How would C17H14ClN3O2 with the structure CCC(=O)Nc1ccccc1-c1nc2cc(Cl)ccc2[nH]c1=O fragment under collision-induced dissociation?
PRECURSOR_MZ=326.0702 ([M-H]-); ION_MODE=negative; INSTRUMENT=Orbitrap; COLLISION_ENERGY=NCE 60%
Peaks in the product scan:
270.0432 4
252.0325 100
242.0482 9
216.0558 3
72.0449 17
41.9980 6
